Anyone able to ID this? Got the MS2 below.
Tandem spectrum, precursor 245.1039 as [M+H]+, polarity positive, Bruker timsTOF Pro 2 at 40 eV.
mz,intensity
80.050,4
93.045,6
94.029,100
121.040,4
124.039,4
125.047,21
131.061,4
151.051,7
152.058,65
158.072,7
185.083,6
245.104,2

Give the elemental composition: C12H12N4O2. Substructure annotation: ester, methoxy, aniline nitrogen, pyridine, pyrimidine. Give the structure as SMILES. COC(=O)c1cncc(NCc2cncnc2)c1.
